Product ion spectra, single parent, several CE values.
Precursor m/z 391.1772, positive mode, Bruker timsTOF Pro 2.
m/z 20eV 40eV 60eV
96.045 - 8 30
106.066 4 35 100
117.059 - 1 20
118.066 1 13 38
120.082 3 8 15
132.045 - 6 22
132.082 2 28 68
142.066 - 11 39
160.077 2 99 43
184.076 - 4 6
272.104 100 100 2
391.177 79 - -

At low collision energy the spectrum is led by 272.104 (C14H14N3O3+); at high energy, 106.066 (C7H8N+) takes over.
Question: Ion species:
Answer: [M+H]+
Question: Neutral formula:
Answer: C22H22N4O3
Question: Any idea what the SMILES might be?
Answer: O=C1NC(=O)C2(CC(C(=O)Nc3ccccc3CN3CCc4ccccc43)C2)N1
